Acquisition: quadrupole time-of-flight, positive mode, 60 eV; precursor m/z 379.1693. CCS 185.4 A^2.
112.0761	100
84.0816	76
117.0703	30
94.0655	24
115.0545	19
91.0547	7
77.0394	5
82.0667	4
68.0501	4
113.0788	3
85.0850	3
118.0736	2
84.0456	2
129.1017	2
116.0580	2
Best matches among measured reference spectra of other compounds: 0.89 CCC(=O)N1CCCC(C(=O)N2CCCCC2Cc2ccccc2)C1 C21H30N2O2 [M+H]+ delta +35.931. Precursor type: [M+H]+. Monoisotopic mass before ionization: 378.1613. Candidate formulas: C19H32ClFS2 (+0.6 ppm), C19H26N2O4S (+1.8 ppm), C19H29ClF2OS (+6.5 ppm), C12H27FN2O10 (-7.8 ppm), C16H22N6O5 (-8.3 ppm); 96 CHNOPSFCl formulas within 10 ppm. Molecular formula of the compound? C19H26N2O4S. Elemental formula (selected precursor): C19H27N2O4S+. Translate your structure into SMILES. C1C(NC(=O)C2CCN(C(=O)C(C)C)CC2)c2ccccc2CS1(=O)=O.
